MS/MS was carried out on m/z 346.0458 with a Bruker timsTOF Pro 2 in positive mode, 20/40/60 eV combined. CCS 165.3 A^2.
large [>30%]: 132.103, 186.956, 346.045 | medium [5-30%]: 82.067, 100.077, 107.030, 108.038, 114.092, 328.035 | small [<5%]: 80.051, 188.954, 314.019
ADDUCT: [M+H]+
NEUTRAL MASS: 345.0376
FORMULA: C14H17BrFNO3
FRAGMENTS: 186.956 C7H5BrF+; 132.103 C6H14NO2+; 108.038 C7H5F+; 100.077 C5H10NO+; 82.067 C5H8N+
SMILES: COC1CC(CO)N(C(=O)Cc2ccc(F)cc2Br)C1
